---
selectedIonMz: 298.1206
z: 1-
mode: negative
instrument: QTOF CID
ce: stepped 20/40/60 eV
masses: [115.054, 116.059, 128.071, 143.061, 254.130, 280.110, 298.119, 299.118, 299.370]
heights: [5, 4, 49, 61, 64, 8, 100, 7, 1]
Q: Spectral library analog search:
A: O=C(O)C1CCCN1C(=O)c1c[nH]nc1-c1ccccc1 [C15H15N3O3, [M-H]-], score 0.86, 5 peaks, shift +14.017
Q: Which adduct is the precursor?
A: [M-H]-
Q: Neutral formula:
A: C16H17N3O3
Q: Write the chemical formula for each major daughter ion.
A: 280.110 C16H14N3O2-, 254.130 C15H16N3O-, 143.061 C9H7N2-, 128.071 C6H10NO2-
Q: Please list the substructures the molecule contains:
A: carboxylic acid, amide, benzene ring, piperidine, pyrazole
Q: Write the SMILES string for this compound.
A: O=C(O)C1CCCN(C(=O)c2c[nH]nc2-c2ccccc2)C1
